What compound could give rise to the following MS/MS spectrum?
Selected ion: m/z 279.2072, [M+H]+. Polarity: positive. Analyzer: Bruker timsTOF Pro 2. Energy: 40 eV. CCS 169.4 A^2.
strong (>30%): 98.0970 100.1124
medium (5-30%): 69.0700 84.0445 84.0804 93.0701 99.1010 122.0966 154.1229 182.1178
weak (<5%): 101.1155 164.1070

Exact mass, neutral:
278.1994
Calculated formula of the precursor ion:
C16H27N2O2+
What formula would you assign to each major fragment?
154.1229 C9H16NO+; 100.1124 C6H14N+; 98.0970 C6H12N+; 84.0445 C4H6NO+; 69.0700 C5H9+
Can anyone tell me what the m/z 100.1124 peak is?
C6H14N+
Neutral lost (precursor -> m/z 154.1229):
C7H11NO
Formula:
C16H26N2O2
Ring/double-bond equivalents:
5
List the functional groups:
amide, lactam
Top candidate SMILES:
C1(C(=O)N(CC)CC(=C)C)CC(=O)N(C2CCCC2)C1
